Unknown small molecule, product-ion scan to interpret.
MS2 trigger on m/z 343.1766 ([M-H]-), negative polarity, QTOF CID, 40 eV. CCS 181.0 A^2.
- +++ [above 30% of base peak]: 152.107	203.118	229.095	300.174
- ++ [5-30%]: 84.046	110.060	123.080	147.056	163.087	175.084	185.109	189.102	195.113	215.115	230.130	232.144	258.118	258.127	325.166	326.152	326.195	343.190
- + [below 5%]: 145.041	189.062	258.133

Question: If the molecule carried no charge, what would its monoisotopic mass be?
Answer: 344.1848
Question: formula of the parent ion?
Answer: C18H23N4O3-
Question: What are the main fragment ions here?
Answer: 326.152 C18H20N3O3-, 300.174 C17H22N3O2-, 232.144 C13H18N3O-, 203.118 C12H15N2O-, 195.113 C10H15N2O2-, 152.107 C9H14NO-, 147.056 C8H7N2O-, 110.060 C6H8NO-
Question: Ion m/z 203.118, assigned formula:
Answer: C12H15N2O-
Question: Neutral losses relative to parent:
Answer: H3N (ammonia) to 326.152; CHNO (isocyanic acid) to 300.174
Question: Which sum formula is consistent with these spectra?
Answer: C18H24N4O3
Question: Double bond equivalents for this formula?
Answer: 9
Question: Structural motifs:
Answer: amide; urea; benzene ring; piperidine
Question: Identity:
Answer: N-{[3-(carbamoylamino)phenyl]methyl}-1-cyclopropanecarbonylpiperidine-3-carboxamide
Question: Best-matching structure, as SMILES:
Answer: NC(=O)Nc1cccc(CNC(=O)C2CCCN(C(=O)C3CC3)C2)c1
